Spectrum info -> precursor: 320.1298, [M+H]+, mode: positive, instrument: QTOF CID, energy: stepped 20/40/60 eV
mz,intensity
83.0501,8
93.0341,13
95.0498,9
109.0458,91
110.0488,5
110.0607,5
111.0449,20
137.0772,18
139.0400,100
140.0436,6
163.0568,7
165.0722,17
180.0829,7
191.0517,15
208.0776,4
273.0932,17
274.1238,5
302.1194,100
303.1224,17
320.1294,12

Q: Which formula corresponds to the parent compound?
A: C17H18FNO4
Q: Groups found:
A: carboxylic acid; amide; benzene ring; furan; aryl fluoride
Q: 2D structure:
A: O=C(NCc1cc(C)c(C(=O)O)o1)C(C)Cc1cccc(F)c1
